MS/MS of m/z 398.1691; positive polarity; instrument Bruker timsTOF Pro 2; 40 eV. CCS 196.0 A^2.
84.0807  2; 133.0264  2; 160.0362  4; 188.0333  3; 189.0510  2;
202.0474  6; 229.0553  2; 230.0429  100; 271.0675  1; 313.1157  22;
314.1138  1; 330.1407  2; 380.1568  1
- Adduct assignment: [M+H]+
- Which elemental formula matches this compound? C19H22F3N3O3
- Top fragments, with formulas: 313.1157 C15H16F3N2O2+, 230.0429 C10H7F3NO2+, 202.0474 C9H7F3NO+
- Assign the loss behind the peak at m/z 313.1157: C4H7NO
- Unsaturation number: 9
- Structure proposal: C1CN(C(=O)c2cc(NC(C)=O)cc(C(F)(F)F)c2)CCC1NC(=O)C1CC1
